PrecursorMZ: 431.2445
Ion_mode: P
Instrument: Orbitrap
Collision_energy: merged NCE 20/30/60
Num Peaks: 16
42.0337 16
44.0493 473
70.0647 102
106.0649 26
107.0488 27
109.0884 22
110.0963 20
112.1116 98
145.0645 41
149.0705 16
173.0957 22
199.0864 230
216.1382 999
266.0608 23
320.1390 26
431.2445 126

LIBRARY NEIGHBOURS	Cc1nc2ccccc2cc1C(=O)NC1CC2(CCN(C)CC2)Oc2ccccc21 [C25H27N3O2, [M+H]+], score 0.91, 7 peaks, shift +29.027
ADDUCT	[M+H]+
NEUTRAL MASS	430.2369
FORMULA	C26H30N4O2
PRECURSOR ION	C26H31N4O2+
FRAGMENTS	216.1382 C14H18NO+, 199.0864 C12H11N2O+, 44.0493 C2H6N+
SMILES	Cc1ccccc1-n1ncc(C(=O)NC2CC3(CCN(C)CC3)Oc3ccccc32)c1C
